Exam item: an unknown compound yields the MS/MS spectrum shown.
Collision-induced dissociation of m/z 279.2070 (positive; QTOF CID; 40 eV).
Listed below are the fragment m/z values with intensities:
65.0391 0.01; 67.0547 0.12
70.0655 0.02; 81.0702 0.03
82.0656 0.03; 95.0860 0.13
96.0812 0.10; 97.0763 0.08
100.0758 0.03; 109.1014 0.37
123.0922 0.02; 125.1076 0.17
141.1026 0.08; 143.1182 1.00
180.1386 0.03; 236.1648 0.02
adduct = [M+H]+
formula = C16H26N2O2
smiles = O=C(CC1CC2CCC1C2)N1CCN2CC(O)CC2C1
